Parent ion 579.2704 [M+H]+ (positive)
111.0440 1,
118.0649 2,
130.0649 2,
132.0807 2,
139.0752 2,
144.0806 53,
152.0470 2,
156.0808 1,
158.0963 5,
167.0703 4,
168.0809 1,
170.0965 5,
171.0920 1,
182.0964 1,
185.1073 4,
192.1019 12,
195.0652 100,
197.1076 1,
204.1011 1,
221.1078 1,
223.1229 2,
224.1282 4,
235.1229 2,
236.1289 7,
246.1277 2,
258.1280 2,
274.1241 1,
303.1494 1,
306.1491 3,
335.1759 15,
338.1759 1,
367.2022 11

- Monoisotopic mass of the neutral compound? 578.2628
- Which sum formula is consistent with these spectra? C32H38N2O8
- Assign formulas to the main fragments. 367.2022 C22H27N2O3+; 335.1759 C21H23N2O2+; 236.1289 C13H18NO3+; 195.0652 C10H11O4+; 192.1019 C11H14NO2+; 170.0965 C12H12N+; 158.0963 C11H12N+; 144.0806 C10H10N+
- Molecule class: Alkaloids and derivatives > Yohimbine alkaloids
- Biosynthetic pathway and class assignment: Alkaloids > Tryptophan alkaloids
- Suggested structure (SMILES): COC(=O)C1C2CC3c4[nH]c5ccccc5c4CCN3CC2CC(OC(=O)c2cc(OC)c(OC)c(OC)c2)C1OC
- Chemical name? Deserpidine
- Family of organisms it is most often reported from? Apocynaceae
- Instrument: Orbitrap ID-X
- CE: NCE 45%
